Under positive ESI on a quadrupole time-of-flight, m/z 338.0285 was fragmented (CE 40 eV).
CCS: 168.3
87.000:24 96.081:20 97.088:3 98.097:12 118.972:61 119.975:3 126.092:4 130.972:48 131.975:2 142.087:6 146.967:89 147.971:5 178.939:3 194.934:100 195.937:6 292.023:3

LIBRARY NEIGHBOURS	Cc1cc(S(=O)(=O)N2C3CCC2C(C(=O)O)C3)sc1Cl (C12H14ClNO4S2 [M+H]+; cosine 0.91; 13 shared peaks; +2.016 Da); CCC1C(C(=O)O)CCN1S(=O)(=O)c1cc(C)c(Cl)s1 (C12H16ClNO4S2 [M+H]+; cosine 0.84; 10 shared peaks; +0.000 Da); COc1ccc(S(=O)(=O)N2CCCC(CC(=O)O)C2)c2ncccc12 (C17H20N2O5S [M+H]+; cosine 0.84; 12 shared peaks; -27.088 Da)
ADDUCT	[M+H]+
NEUTRAL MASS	337.0209
FORMULA	C12H16ClNO4S2
FRAGMENTS	194.934 C5H4ClO2S2+, 142.087 C7H12NO2+, 130.972 C5H4ClS+, 126.092 C7H12NO+, 118.972 C4H4ClS+, 98.097 C6H12N+, 96.081 C6H10N+
SMILES	Cc1cc(S(=O)(=O)N2CCC(C(=O)O)C(C)C2)sc1Cl
NAME	1-[(5-chloro-4-methylthiophen-2-yl)sulfonyl]-3-methylpiperidine-4-carboxylic acid
